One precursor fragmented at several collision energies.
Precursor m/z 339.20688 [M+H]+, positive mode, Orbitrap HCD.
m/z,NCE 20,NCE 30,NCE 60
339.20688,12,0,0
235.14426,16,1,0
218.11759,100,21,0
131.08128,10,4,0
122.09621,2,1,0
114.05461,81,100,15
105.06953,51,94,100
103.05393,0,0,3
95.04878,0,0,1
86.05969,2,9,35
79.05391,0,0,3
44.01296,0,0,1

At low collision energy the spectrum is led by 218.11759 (C13H16NO2+); at high energy, 105.06953 (C8H9+) takes over.
Q: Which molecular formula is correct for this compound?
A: C21H26N2O2
Q: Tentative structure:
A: C(CCC(=O)NC(C)c1ccccc1)C(=O)NC(C)c1ccccc1
